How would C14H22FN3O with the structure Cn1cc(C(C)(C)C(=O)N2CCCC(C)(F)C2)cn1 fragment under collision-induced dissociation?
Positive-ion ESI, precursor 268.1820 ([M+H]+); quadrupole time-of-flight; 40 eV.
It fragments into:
82.065|8% C5H8N+, 83.061|9% C4H7N2+, 95.061|10%, 98.097|5% C6H12N+, 109.077|17%, 123.092|100%, 138.128|5% C9H16N+, 158.134|3% C9H17FN+
CCS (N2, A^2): 164.6
